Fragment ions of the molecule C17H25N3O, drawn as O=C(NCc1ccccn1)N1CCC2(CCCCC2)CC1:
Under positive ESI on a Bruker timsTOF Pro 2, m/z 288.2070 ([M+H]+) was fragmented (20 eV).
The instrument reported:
m/z = 92.050,135.056,154.160,180.138,288.208
Height = 5,100,84,3,18
ion = C6H6N+,C7H7N2O+,C10H20N+,C11H18NO+,C17H26N3O+
